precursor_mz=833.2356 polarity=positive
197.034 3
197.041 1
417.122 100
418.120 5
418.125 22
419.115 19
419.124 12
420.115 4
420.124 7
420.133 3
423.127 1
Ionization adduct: [2M+H]+. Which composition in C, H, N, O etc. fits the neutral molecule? C21H21ClN2O5. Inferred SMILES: O=C(CCN1C(=O)COc2ccccc21)NCc1cc(Cl)c2c(c1)OCCCO2. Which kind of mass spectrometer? Bruker timsTOF Pro 2. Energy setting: 20 eV. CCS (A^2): 269.6.
